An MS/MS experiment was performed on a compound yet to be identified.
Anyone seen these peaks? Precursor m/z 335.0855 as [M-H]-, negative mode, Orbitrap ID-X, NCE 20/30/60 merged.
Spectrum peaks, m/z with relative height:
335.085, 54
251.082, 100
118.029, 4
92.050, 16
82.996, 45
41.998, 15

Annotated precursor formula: C19H15N2O2S-. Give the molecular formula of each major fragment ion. 251.082 C15H11N2O2-; 92.050 C6H6N-; 82.996 C4H3S-. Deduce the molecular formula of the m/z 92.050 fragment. C6H6N-. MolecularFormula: C19H16N2O2S. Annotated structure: c1c(NC(=O)c2cccs2)cccc1C(=O)Nc1cccc(C)c1.
